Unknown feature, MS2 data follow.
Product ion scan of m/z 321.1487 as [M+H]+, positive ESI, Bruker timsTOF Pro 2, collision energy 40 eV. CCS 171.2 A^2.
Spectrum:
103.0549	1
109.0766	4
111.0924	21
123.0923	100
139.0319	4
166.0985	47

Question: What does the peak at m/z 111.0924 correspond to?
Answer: C6H11N2+
Question: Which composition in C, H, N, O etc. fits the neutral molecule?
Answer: C16H21ClN4O
Question: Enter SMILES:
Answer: Cc1nn(C)c(C)c1CNC(=O)NC(C)c1ccc(Cl)cc1
